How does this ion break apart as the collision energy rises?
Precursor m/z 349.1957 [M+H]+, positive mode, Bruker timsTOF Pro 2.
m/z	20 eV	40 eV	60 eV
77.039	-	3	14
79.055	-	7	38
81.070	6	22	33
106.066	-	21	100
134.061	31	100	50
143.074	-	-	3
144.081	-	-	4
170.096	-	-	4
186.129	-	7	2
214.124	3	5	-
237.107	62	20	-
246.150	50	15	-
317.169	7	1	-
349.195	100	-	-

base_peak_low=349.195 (C19H29N2O2S+); base_peak_high=106.066 (C7H8N+)
1. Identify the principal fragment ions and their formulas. 246.150 C15H20NO2+, 237.107 C12H17N2OS+, 134.061 C8H8NO+, 106.066 C7H8N+, 81.070 C6H9+, 79.055 C6H7+, 77.039 C6H5+
2. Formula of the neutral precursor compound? C19H28N2O2S
3. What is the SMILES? COC1CCC(Nc2cccc(C(=O)N3CCSCC3)c2C)CC1
4. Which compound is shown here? N-(4-methoxycyclohexyl)-2-methyl-3-(thiomorpholine-4-carbonyl)aniline
